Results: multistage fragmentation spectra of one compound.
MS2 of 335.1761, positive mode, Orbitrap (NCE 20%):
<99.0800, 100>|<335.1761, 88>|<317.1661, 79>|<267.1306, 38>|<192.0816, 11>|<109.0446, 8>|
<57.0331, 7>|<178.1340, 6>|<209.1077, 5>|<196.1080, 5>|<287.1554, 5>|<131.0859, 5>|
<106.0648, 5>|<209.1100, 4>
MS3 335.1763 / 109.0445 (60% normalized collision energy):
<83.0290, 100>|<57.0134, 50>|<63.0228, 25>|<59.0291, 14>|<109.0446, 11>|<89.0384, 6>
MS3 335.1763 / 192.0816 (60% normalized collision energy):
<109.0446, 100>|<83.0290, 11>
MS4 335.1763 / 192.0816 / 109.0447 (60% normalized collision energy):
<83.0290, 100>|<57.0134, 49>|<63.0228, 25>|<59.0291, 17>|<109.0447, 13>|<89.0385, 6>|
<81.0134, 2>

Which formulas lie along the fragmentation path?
C18H24FN2O3+, minus C11H18N2O3 gives C7H6F+
C18H24FN2O3+, minus C7H13NO2 gives C11H11FNO+, minus C4H5NO gives C7H6F+
- Precursor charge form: [M+H]+
- State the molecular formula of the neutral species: C18H23FN2O3
- Annotation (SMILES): CC1(C(=O)NC2CCN(Cc3ccc(F)cc3)C2=O)CCCOC1
